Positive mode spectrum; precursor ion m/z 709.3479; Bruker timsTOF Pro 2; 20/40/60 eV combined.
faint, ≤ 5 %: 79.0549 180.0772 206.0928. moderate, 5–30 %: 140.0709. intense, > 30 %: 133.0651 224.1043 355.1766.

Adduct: [2M+H]+
Neutral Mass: 354.1692
Formula: C19H22N4O3
Fragments: 355.1766 C19H23N4O3+, 206.0928 C10H12N3O2+, 133.0651 C9H9O+
Smiles: Cc1ccc(C)c(C(=O)N2CC(N3CC(c4nc(C)no4)CC3=O)C2)c1
Name: 1-[1-(2,5-dimethylbenzoyl)azetidin-3-yl]-4-(3-methyl-1,2,4-oxadiazol-5-yl)pyrrolidin-2-one
